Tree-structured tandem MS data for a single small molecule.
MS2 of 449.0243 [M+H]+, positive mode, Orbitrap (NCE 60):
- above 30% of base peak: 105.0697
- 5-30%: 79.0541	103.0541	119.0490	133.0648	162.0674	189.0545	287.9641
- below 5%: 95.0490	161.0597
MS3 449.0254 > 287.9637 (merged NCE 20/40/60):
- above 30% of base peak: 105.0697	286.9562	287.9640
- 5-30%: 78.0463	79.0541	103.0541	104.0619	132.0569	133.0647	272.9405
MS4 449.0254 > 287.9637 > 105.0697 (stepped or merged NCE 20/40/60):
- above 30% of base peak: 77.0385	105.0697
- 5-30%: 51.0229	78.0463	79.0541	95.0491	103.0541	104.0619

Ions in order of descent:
C20H18IO4+ -(C10H9O2)-> C10H9IO2+ -(C2IO2)-> C8H9+
Neutral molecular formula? C20H17IO4
Which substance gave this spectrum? 8-iodo-3,4-dimethyl-7-[2-(4-methylphenyl)-2-oxoethoxy]-2H-chromen-2-one
Report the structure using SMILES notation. Cc1ccc(C(=O)COc2ccc3c(C)c(C)c(=O)oc3c2I)cc1
